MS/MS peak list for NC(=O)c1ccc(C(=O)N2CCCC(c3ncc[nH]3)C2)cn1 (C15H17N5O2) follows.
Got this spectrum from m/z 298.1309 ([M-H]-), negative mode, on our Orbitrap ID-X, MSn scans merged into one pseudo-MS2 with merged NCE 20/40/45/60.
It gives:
big peaks (>30%) at m/z 298.131.
mid-size peaks (5-30%) at m/z 41.998; 121.040; 148.088; 119.061; 133.041.
small peaks (<5%) at m/z 133.077; 117.046; 228.114; 255.125; 93.046; 121.077; 176.083; 253.109; 108.045; 135.056.
